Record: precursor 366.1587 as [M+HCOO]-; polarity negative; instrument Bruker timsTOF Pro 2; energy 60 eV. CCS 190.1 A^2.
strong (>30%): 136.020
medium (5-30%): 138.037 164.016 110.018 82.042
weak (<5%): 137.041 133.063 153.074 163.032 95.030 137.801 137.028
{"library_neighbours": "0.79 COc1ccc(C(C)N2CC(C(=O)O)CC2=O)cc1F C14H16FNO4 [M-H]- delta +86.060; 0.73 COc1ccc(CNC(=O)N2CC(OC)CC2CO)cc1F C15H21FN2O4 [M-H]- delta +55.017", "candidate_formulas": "C15H20FN5O2 (+1.2 ppm), C10H21ClFN9 (+3.9 ppm), C12H24FN5O2S (-9.3 ppm); 25 CHNOPSFCl formulas within 10 ppm", "formula": "C15H20FN5O2", "fragments": "164.016 C8H3FNO2-; 138.037 C7H5FNO-; 136.020 C7H3FNO-", "groups": "urea, benzene ring, aryl fluoride", "name": "1-{[3-fluoro-4-(propan-2-yloxy)phenyl]methyl}-3-[(1-methyl-1H-1,2,4-triazol-5-yl)methyl]urea", "smiles": "CC(C)Oc1ccc(CNC(=O)NCc2ncnn2C)cc1F"}
